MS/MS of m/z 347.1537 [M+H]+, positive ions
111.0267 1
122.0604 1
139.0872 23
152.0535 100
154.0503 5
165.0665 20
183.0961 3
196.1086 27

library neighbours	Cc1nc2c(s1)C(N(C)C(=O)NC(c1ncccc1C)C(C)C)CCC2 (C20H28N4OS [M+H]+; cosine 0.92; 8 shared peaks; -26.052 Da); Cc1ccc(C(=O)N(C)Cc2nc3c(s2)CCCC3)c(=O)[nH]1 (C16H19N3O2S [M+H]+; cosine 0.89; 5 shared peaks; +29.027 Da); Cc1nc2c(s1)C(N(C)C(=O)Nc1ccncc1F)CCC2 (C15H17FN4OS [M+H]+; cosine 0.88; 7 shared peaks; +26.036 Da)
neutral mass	346.1463
formula	C17H22N4O2S
smiles	COc1cccc(CNC(=O)N(C)C2CCCc3nc(C)sc32)n1
instrument	Bruker timsTOF Pro 2
collision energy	20 eV
ccs	181.2
